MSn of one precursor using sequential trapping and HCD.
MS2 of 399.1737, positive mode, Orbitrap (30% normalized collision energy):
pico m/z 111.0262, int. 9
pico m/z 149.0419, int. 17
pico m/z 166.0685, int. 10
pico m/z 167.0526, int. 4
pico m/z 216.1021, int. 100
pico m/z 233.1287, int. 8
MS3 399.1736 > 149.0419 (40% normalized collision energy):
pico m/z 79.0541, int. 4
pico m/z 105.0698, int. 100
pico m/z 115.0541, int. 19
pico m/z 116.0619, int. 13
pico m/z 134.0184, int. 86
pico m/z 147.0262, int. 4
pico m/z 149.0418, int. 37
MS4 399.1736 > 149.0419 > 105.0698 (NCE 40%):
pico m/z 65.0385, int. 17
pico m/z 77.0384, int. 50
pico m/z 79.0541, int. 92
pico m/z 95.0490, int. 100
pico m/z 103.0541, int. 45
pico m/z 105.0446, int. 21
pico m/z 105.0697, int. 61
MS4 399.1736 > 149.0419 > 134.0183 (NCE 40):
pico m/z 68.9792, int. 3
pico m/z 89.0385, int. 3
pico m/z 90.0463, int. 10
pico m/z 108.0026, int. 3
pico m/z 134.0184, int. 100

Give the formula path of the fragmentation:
C22H27N2O3S+ -(C13H18N2O3)-> C9H9S+ -(CS)-> C8H9+
C22H27N2O3S+ -(C13H18N2O3)-> C9H9S+ -(CH3)-> C8H6S+
How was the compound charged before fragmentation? [M+H]+. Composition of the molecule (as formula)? C22H26N2O3S. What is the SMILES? CC1(CNC(=O)c2ccc(CN3CCCCC3=O)cc2)OCCc2sccc21.
